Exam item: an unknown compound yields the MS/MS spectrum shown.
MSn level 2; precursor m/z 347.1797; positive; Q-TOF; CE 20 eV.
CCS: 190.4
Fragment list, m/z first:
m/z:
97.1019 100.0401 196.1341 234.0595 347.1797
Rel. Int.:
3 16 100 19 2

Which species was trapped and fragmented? [M+H]+. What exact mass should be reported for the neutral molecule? 346.1715. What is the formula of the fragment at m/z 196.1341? C11H18NO2+. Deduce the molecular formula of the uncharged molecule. C19H26N2O2S. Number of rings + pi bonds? 8. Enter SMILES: CCC1(CNC(=O)CCC(=O)N2CCSc3ccccc32)CCC1. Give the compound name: 4-(3,4-dihydro-2H-1,4-benzothiazin-4-yl)-N-[(1-ethylcyclobutyl)methyl]-4-oxobutanamide.
